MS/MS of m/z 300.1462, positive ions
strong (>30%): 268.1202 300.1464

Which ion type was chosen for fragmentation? [M+H]+. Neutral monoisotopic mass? 299.1382. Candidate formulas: C15H17N5O2 (+2.3 ppm), C12H21N5O2S (-8.9 ppm), C12H27ClNO3P (-9.3 ppm); 26 CHNOPSFCl formulas within 10 ppm. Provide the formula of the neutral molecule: C15H17N5O2. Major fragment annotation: 268.1202 C14H14N5O+. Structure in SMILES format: COCc1cccc(Nc2ncnc3c2cnn3CCO)c1. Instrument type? Bruker timsTOF Pro 2. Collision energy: 20 eV. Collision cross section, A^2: 174.3.
